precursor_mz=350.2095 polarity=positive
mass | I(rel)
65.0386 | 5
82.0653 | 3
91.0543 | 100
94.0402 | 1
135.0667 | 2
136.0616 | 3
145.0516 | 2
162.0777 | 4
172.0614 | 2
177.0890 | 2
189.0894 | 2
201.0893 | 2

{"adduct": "[M+H]+", "candidate_formulas": "C19H23N7 (+2.1 ppm), C13H28ClN7O2 (+8.4 ppm), C13H27F4N3O3 (+9.6 ppm); 29 CHNOPSFCl formulas within 10 ppm", "formula": "C19H23N7", "fragments": "162.0777 C7H8N5+; 91.0543 C7H7+; 65.0386 C5H5+", "rdbe": "12", "smiles": "Nc1c(NCC2CCN(Cc3ccccc3)C2)ncnc1-n1cccn1", "instrument": "Bruker timsTOF Pro 2", "collision_energy": "60 eV", "ccs": "182.3"}
